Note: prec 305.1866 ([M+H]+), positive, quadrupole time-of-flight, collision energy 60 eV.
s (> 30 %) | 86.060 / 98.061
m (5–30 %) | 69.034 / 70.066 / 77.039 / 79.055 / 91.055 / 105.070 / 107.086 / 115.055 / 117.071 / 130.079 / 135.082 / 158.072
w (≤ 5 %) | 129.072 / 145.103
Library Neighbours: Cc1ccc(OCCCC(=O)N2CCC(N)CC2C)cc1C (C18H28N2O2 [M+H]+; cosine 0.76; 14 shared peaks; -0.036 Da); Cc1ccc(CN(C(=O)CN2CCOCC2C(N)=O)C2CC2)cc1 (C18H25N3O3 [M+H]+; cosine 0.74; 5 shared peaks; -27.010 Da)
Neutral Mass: 304.1787
Candidate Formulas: C14H25FN2O4 (-1.7 ppm), C17H24N2O3 (+2.1 ppm), C15H29O4P (-3.4 ppm), C12H25ClN6O (+4.9 ppm); 15 CHNOPSFCl formulas within 10 ppm
Formula: C17H24N2O3
Smiles: Cc1ccc(OCCCC(=O)NC2CCC(=O)NC2)cc1C
Name: 4-(3,4-dimethylphenoxy)-N-(6-oxopiperidin-3-yl)butanamide
